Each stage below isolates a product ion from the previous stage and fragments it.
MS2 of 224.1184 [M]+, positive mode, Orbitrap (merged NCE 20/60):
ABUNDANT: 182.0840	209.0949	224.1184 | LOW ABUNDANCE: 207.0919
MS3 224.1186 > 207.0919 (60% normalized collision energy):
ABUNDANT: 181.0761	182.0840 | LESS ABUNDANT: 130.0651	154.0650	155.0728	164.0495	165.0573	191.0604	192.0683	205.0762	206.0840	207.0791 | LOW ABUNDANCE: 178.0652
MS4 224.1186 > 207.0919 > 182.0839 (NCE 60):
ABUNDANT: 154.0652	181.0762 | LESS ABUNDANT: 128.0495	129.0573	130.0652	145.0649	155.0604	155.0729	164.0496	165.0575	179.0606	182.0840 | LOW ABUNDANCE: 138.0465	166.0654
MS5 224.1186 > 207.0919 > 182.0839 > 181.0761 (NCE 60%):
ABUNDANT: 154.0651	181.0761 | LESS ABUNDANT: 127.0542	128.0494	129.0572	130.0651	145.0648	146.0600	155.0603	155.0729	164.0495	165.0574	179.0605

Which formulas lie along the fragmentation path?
C14H14N3+ -(H3N)-> C14H11N2+ -(C2H)-> C12H10N2+ -(H)-> C12H9N2+
formula	C14H14N3+
smiles	C[n+]1c2cc(N)ccc2cc2ccc(N)cc21
name	3,6-Diamino-10-methylacridinium
